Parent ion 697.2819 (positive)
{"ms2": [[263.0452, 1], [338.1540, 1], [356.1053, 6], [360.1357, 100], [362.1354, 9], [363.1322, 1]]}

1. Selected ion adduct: [2M+Na]+
2. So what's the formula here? C16H23N3O3S
3. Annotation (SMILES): CCNS(=O)(=O)c1cccc(CNC(=O)N2CC3CCC3C2)c1
4. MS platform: Bruker timsTOF Pro 2
5. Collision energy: 40 eV
6. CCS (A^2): 253.7
